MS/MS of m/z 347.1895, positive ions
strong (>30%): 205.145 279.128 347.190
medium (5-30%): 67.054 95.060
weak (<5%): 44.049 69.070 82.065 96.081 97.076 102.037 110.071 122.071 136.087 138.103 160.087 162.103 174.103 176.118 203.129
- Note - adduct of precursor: [M+H]+
- Exact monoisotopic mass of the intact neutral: 346.1827
- From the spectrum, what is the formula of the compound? C18H26N4OS
- Structure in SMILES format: Cc1ccc(N2CC3CN(C(=O)CSC4CCCC4)CC3C2)nn1
- Instrument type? Orbitrap ID-X
- Collision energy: merged NCE 20/45/60
